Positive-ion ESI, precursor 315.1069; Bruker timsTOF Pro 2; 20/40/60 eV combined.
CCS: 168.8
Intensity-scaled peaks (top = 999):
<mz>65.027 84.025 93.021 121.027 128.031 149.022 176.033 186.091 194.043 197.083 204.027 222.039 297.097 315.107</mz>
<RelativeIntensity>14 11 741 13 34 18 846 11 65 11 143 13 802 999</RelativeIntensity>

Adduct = [M+H]+
Formula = C13H13F3N4O2
Rdbe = 8
Smiles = N(C(=O)c1cccc(OCC(F)(F)F)n1)c1cc(CC)n[nH]1
